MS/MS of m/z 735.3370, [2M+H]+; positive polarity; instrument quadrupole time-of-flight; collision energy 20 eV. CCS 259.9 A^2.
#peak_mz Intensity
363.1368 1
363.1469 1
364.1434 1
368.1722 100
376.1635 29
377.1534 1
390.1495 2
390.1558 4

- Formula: C19H21N5O3
